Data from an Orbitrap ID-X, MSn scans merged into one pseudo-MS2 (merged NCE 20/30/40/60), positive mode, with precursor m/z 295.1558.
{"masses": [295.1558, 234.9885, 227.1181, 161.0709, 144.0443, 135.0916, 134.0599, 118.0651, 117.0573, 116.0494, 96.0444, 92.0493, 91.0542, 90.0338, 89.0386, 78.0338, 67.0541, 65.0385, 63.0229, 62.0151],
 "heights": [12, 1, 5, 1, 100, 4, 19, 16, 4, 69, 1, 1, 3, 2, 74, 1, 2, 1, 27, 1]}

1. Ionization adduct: [M+H]+
2. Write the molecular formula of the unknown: C17H18N4O
3. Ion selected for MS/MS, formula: C17H19N4O+
4. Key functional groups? amide; pyridine; pyrazole
5. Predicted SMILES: C1C(Cn2cccn2)CC1NC(=O)c1cc2ccccn2c1
